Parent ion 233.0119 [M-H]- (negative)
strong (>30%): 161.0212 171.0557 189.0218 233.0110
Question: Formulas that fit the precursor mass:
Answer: C6H8Cl2N6 (+1.8 ppm), C11H7ClN2O2 (-1.8 ppm), C5H7F4N2O2P (+4.5 ppm); 12 CHNOPSFCl formulas within 5 ppm
Question: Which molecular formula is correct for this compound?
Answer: C11H7ClN2O2
Question: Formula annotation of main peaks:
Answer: 189.0218 C10H6ClN2-
Question: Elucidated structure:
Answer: O=C(O)c1cc(-c2ccccc2Cl)ncn1
Question: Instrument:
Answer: Orbitrap ID-X
Question: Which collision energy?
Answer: NCE 15%
